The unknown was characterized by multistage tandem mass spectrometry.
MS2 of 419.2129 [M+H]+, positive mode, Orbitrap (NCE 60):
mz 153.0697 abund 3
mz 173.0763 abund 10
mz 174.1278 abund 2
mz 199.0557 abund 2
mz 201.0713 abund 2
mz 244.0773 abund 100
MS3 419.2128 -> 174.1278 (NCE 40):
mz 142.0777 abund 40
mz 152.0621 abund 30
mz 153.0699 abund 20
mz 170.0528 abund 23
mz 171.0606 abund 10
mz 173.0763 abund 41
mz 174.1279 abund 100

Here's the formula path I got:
C26H28FN2O2+ -(C14H12FNO2)-> C12H16N+
FORMULA: C26H27FN2O2
SMILES: c1(F)cc(C(N)=O)ccc1Oc1ccc(CN2CCCC2c2cc(C)cc(C)c2)cc1
NAME: Aticaprant
